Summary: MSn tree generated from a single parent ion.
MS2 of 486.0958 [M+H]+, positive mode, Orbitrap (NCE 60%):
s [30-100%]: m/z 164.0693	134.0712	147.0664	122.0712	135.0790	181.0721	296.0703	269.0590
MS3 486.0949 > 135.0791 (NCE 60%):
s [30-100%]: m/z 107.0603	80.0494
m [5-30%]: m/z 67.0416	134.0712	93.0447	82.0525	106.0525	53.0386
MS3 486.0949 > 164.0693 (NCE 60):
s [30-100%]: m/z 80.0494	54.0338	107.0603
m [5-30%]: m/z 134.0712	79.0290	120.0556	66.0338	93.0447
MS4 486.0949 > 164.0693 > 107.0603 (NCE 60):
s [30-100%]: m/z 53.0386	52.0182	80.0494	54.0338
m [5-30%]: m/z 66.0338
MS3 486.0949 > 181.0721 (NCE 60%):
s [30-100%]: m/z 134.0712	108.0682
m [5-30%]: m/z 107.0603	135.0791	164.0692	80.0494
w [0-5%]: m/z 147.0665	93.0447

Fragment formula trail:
C20H18Cl2N9O2+ -(C13H9Cl2N6O2)-> C7H9N3+
C20H18Cl2N9O2+ -(C13H9Cl2N5)-> C7H9N4O2+
Chemical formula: C20H17Cl2N9O2. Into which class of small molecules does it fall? Diazines / Pyrimidines and pyrimidine derivatives. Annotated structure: Nc1nc(NCCNc2ncc(-n3ccnc3)c(-c3ccc(Cl)cc3Cl)n2)ccc1[N+](=O)[O-].
